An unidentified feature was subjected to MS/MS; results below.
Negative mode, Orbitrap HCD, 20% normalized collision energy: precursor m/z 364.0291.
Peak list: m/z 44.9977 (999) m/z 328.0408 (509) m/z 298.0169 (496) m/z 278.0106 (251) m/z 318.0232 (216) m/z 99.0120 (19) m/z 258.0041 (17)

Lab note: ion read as [M+HCOO]-, so M = 364.0291 - 44.9982 = 319.0309 Da.
Formula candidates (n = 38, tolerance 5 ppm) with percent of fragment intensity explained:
C13H12F3NOS2 -1.1 ppm, 80%
C12H15Cl2N3OS -1.2 ppm, 80%
C16H11F2NS2 +2.5 ppm, 80%
Candidates C13H12F3NOS2 and C16H11F2NS2 explain the spectrum equally; C13H12F3NOS2 is correct (-1.1 ppm, RDBE 7).
Proposed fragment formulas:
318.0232 C13H11F3NOS2-, loss of formic acid from the adduct (CH2O2)
298.0169 C13H10F2NOS2-, loss of CH3FO2
Thus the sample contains N-({[3,3'-bithiophene]-5-yl}methyl)-4,4,4-trifluorobutanamide (C13H12F3NOS2), drawn as c1sc(CNC(=O)CCC(F)(F)F)cc1-c1ccsc1.
